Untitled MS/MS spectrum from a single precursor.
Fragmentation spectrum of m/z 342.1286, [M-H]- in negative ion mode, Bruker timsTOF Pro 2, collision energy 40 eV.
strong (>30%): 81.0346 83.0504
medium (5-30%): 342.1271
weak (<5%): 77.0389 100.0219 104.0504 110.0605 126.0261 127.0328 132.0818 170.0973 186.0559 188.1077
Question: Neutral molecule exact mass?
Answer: 343.1354
Question: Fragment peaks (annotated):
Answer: 188.1077 C12H14NO-, 83.0504 C5H7O-, 81.0346 C5H5O-
Question: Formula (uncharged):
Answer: C18H21N3O2S
Question: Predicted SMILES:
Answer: CCc1ncsc1NC(=O)C(c1ccccc1)N1CCCCC1=O
